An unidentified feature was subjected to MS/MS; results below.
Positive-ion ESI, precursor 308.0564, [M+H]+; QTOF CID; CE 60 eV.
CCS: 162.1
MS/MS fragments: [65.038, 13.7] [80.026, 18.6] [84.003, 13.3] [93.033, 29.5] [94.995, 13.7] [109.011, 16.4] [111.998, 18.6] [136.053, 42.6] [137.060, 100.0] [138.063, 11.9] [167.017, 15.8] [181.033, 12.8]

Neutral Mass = 307.0490
Precursor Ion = C12H13F3NO3S+
Fragments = 137.060 C8H9O2+; 109.011 C6H5S+; 93.033 C6H5O+; 80.026 C5H4O+; 65.038 C5H5+
Formula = C12H12F3NO3S
Rdbe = 6
Groups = amide; thioether; benzene ring; trifluoromethyl
Smiles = O=C(CSc1ccc2c(c1)OCCO2)NCC(F)(F)F
